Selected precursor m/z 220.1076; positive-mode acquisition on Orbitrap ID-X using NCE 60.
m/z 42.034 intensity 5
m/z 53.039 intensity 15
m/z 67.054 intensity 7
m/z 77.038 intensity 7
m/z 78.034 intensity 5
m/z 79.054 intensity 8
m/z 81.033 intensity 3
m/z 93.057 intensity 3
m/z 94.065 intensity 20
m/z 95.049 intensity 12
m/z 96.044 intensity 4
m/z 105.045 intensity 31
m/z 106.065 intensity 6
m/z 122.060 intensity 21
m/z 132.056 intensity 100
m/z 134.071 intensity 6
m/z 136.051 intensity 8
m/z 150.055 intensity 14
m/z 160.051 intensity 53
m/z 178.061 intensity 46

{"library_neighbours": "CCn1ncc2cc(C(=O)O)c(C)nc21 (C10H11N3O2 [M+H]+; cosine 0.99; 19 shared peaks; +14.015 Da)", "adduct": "[M+NH4]+", "formula": "C11H10N2O2", "smiles": "Cc1nc2ccc(C(=O)O)cc2nc1C"}
